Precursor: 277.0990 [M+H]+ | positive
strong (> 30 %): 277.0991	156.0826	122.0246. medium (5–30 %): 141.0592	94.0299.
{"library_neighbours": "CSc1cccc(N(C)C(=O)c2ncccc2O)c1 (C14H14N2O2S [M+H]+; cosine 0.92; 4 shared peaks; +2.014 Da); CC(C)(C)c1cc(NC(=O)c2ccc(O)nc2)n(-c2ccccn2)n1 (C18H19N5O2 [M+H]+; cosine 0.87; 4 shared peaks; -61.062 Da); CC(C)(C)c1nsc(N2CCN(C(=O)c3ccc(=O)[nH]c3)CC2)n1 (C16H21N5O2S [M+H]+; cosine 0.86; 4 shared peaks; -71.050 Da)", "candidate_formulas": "C14H13FN2O3 (+2.5 ppm), C9H14ClFN6O (+5.6 ppm), C7H16N8S2 (-8.0 ppm); 38 CHNOPSFCl formulas within 10 ppm", "formula": "C14H13FN2O3", "fragments": "156.0826 C8H11FNO+, 141.0592 C7H8FNO+", "groups": "amide; methoxy; benzene ring; pyridine; aryl fluoride", "smiles": "COc1ccc(N(C)C(=O)c2ncccc2O)cc1F", "instrument": "Bruker timsTOF Pro 2", "collision_energy": "20 eV", "ccs": "156.6"}
